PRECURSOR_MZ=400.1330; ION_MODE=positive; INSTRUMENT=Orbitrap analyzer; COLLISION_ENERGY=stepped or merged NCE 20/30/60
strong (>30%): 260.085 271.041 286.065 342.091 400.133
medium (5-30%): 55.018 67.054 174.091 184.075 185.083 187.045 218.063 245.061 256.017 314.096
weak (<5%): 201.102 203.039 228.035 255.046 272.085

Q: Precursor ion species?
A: [M+H]+
Q: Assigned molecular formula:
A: C20H21N3O4S
Q: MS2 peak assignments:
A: 342.091 C17H16N3O3S+; 314.096 C16H16N3O2S+; 286.065 C14H12N3O2S+; 260.085 C13H14N3OS+; 55.018 C3H3O+
Q: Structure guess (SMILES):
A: COc1ccc2[nH]c(C)c(-c3csc(NC(=O)C4CC(=O)OC4(C)C)n3)c2c1
